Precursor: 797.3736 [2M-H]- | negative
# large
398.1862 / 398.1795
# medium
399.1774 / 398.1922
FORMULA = C20H25N5O4
INSTRUMENT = Bruker timsTOF Pro 2
COLLISION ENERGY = 20 eV
CCS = 268.2
